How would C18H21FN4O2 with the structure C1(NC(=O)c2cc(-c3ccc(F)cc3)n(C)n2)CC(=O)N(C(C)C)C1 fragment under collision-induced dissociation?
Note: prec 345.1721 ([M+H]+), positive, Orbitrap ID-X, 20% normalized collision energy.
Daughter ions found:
FAINT, ≤ 5 %: [84.0444 [C4H6NO+], 203.0617 [C11H8FN2O+], 345.1718 [C18H22FN4O2+]]
MODERATE, 5–30 %: [220.0882 [C11H11FN3O+], 221.0722]
INTENSE, > 30 %: [126.0912 [C7H12NO+]]
